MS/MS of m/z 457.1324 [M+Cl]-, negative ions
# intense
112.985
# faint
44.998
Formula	C19H26N4O5S
Precursor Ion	C19H26ClN4O5S-
Smiles	c1cc(S(=O)(=O)CCc2noc(C(=O)NCC3CCCN3CC)n2)ccc1OC
Name	N-[(1-ETHYLPYRROLIDIN-2-YL)METHYL]-3-[2-(4-METHOXYBENZENESULFONYL)ETHYL]-1,2,4-OXADIAZOLE-5-CARBOXAMIDE
Instrument	Orbitrap ID-X
Collision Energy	NCE 15
